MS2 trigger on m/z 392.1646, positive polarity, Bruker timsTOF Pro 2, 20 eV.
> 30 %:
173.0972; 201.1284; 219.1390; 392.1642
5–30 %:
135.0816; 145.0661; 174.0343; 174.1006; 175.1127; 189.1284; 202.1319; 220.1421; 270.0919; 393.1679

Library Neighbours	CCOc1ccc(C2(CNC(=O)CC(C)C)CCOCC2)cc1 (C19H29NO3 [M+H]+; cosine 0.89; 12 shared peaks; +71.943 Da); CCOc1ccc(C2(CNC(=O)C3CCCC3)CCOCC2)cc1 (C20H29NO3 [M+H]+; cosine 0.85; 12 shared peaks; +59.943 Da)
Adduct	[M+H]+
Candidate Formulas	C19H25N3O4S (+1.9 ppm), C11H29N5O6S2 (+3.6 ppm), C12H19F6N7O (+4.6 ppm), C12H28ClFN5O4P (+5.6 ppm), C15H27FN5O2PS (-8.7 ppm); 105 CHNOPSFCl formulas within 10 ppm
Formula	C19H25N3O4S
Precursor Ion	C19H26N3O4S+
Fragments	219.1390 C14H19O2+, 201.1284 C14H17O+, 175.1127 C12H15O+, 173.0972 C12H13O+, 145.0661 C10H9O+
Name	2-({[4-(4-ethoxyphenyl)oxan-4-yl]methyl}amino)pyridine-3-sulfonamide
Smiles	CCOc1ccc(C2(CNc3ncccc3S(N)(=O)=O)CCOCC2)cc1
